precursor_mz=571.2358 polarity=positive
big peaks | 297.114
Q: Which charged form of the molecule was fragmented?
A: [2M+Na]+
Q: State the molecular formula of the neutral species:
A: C14H15FN4O
Q: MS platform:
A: Bruker timsTOF Pro 2
Q: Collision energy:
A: 20/40/60 eV combined
Q: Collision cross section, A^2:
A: 232.3
